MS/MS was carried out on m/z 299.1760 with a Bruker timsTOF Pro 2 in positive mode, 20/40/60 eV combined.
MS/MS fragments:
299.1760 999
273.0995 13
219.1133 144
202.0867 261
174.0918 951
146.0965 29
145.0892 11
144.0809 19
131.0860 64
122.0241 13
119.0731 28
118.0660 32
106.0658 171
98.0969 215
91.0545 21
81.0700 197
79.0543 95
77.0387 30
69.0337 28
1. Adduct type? [M+H-H2O]+
2. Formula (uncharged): C18H24N2O3
3. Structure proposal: O=C(Cc1ccc(N2CCCC2=O)cc1)NC1CCC(O)CC1
